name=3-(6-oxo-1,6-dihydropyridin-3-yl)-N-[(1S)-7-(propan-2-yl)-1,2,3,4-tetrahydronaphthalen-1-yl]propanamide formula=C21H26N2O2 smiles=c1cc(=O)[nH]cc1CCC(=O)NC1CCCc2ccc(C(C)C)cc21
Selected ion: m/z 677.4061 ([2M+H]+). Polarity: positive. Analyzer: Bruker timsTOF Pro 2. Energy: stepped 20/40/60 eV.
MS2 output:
+++ (> 30 %)	339.2071
++ (5–30 %)	173.1322 167.0815 131.0852
